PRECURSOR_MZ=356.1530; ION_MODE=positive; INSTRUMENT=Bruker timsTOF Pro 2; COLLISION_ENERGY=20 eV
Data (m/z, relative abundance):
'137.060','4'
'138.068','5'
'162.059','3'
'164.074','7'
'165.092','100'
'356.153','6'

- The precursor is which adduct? [M+H]+
- Suggest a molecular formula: C17H25NO5S
- Functional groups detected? amide, methoxy, benzene ring
- Give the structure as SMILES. CCN(C(=O)C(C)Oc1ccc(C)cc1OC)C1CCS(=O)(=O)C1
